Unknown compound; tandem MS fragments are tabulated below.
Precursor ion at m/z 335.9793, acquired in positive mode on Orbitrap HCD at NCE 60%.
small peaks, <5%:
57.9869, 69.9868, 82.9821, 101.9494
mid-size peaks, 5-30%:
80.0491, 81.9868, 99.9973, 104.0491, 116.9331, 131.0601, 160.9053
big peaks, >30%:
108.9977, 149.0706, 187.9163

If [M+H]+ is correct, the neutral compound is 335.9793 - 1.0073 = 334.9720 Da.
Allowing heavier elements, C13H10BrN3OS fits at -2.3 ppm (RDBE 10).
Proposed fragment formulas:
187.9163 C5H3BrNS+, loss of C8H8N2O
160.9053 C4H2BrS+, loss of C9H9N3O
149.0706 C8H9N2O+, loss of C5H2BrNS
131.0601 C8H7N2+, loss of C5H4BrNOS
108.9977 C5H3NS+, loss of C8H8BrN2O
104.0491 C7H6N+, loss of C6H5BrN2OS
81.9868 C4H2S+, loss of C9H9BrN3O
Compound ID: 1-{[(5-bromo-2-thienyl)methylene]amino}-4,6-dimethyl-2-oxo-1,2-dihydro-3-pyridinecarbonitrile; molecular formula C13H10BrN3OS; SMILES Cc1cc(C)n(N=Cc2ccc(Br)s2)c(=O)c1C#N
